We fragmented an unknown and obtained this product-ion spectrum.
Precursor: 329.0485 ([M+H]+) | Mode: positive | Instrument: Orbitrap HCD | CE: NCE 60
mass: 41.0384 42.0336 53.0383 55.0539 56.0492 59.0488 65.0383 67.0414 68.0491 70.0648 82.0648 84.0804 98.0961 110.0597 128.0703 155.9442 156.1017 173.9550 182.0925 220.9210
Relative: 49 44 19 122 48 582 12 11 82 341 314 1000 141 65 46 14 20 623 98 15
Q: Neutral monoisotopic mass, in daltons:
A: 328.0423
Q: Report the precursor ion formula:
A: C13H18BrN2O3+
Q: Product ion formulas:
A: 173.9550 C5H5BrNO+; 84.0804 C5H10N+; 82.0648 C5H8N+; 70.0648 C4H8N+; 59.0488 C3H7O+
Q: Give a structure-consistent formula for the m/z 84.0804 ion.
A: C5H10N+
Q: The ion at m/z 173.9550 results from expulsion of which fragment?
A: C8H13NO2
Q: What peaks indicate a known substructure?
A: 70.0648 = pyrrolinium (proline/pyrrolidine immonium)
Q: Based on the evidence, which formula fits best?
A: C13H17BrN2O3
Q: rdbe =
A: 6
Q: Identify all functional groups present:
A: amide, pyridine, pyrrolidine, aryl bromide
Q: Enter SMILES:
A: CCOCC(=O)N1CCC(Oc2ncccc2Br)C1
